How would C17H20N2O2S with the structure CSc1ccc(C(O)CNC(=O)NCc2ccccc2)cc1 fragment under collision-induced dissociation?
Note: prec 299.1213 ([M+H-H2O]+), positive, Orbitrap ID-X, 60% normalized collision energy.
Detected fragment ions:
    ion at 91.0539, 28 "C7H7+"
    ion at 118.0648, 16 "C8H8N+"
    ion at 119.0726, 100 "C8H9N+"
    ion at 166.0684, 4 "C9H12NS+"
